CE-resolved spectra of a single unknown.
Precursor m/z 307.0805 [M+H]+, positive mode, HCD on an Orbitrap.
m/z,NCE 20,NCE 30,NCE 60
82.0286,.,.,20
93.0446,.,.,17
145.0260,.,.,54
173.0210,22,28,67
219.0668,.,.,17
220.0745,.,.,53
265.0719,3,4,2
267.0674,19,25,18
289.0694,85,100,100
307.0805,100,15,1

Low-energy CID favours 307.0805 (C14H10F3N4O+), whereas high-energy CID favours 289.0694 (C14H8F3N4+).
Q: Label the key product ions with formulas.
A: 289.0694 C14H8F3N4+; 267.0674 C14H8FN4O+; 220.0745 C13H8N4+; 219.0668 C13H7N4+; 173.0210 C8H4F3O+; 145.0260 C7H4F3+
Q: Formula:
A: C14H9F3N4O
Q: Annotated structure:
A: O=C(Nc1cccn2ncnc12)c1ccccc1C(F)(F)F
Q: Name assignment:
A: N-{[1,2,4]TRIAZOLO[1,5-A]PYRIDIN-8-YL}-2-(TRIFLUOROMETHYL)BENZAMIDE
